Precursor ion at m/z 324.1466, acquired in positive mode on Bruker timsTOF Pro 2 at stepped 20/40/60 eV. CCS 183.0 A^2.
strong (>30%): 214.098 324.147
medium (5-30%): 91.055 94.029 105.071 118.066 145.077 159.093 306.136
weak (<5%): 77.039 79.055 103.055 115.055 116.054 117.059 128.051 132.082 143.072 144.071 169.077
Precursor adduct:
[M+H]+
Exact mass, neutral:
323.1382
Assignment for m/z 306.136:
C17H16N5O+
Signature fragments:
77.039 = phenyl
Empirical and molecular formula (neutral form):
C17H17N5O2
Note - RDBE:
12
Proposed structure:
Cc1ccc(-n2nc(C)c(C(=O)Nc3ncccc3O)n2)c(C)c1
Name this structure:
2-(2,4-dimethylphenyl)-N-(3-hydroxypyridin-2-yl)-5-methyl-2H-1,2,3-triazole-4-carboxamide
